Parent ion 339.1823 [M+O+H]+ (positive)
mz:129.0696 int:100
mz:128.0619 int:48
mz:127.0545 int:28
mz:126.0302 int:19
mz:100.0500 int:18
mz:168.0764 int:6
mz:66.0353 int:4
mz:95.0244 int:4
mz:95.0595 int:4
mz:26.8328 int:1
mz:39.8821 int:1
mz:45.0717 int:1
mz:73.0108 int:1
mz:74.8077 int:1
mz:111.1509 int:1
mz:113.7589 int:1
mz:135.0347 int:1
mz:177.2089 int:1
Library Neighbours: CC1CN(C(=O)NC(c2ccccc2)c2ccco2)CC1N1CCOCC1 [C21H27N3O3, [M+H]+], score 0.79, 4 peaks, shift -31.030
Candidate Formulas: C19H22N4O (+2.3 ppm), C17H27N2O2P (-2.8 ppm), C18H27ClN2O (-3.4 ppm), C15H28ClFN2O2 (-6.9 ppm); 25 CHNOPSFCl formulas within 10 ppm
Formula: C19H22N4O
Smiles: N(C(=O)N1C2CCC1c1ccccc12)c1cnn(C(C)C2CC2)c1
Instrument: Bruker timsTOF Pro 2
Collision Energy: 60 eV
Ccs: 190.0
